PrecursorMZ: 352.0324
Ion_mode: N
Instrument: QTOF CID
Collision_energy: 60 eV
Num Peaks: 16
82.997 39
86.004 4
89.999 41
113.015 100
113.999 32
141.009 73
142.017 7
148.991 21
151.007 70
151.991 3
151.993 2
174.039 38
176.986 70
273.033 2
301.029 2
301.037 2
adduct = [M-H]-
formula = C18H12ClN3OS
name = N-(4-chloro-3-cyanophenyl)-2-methyl-6-(thiophen-2-yl)pyridine-3-carboxamide
smiles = Cc1nc(-c2cccs2)ccc1C(=O)Nc1ccc(Cl)c(C#N)c1
